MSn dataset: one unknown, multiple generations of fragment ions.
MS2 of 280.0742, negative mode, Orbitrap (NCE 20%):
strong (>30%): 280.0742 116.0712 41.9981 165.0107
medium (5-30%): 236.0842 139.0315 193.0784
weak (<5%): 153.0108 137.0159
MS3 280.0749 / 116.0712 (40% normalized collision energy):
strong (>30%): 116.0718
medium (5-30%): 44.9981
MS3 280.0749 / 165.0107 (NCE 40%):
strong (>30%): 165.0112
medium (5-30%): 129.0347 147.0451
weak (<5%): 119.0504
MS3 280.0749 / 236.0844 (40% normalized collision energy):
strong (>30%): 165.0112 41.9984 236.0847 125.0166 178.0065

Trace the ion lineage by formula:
C14H15ClNO3-, minus C9H5ClO gives C5H10NO2-
C14H15ClNO3-, minus C5H9NO2 gives C9H6ClO-
C14H15ClNO3-, minus CO2 gives C13H15ClNO-
Which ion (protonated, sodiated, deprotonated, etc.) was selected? [M-H]-. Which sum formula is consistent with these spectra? C14H16ClNO3. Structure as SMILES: CC(C)C(NC(=O)C1Cc2ccc(Cl)cc21)C(=O)O.
